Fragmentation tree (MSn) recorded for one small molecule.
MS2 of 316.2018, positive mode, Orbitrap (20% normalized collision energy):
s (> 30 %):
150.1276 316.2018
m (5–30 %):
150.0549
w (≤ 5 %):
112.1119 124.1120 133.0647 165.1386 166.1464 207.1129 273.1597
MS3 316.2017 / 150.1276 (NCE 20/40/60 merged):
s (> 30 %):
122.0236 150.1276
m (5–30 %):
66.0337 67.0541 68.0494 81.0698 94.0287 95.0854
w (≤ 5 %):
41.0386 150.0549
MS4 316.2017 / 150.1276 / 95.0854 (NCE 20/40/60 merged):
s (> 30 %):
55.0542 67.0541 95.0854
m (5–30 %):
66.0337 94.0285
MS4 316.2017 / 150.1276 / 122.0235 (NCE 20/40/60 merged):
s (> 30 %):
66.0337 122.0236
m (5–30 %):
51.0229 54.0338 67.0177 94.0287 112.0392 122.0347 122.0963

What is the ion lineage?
C18H26N3O2+, minus C8H10N2O2 gives C10H16N+, minus C3H5N gives C7H11+
1. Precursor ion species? [M+H]+
2. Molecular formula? C18H25N3O2
3. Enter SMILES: CCOc1ccc(C(=O)N2CC(N3CC4CCCC4C3)C2)cn1
